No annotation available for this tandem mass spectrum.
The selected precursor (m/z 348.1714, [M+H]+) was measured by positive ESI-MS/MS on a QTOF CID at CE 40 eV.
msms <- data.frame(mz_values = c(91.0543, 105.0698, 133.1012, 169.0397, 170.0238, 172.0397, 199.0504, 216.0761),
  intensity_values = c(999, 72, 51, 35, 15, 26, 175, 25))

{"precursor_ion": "C21H22N3O2+", "fragments": "199.0504 C11H7N2O2+, 105.0698 C8H9+, 91.0543 C7H7+", "formula": "C21H21N3O2", "smiles": "CC(C)C(NCc1nc2c(oc3ccccc32)c(=O)[nH]1)c1ccccc1"}
